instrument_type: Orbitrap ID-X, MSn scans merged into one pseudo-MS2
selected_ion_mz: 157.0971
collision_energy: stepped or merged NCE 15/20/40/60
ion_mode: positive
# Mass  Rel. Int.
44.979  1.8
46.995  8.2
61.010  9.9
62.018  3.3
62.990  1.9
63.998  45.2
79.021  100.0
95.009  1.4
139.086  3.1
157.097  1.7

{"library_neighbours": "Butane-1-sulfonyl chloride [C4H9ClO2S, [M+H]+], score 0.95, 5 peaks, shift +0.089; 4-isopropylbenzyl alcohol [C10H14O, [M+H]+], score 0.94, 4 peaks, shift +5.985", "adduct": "[M+H]+", "neutral_mass": "156.0899", "formula": "C7H12N2O2", "fragments": "139.086 C7H11N2O+", "neutral_losses": "H2O (water) to 139.086", "rdbe": "3", "smiles": "O=C(O)CCC1=NCCCN1"}
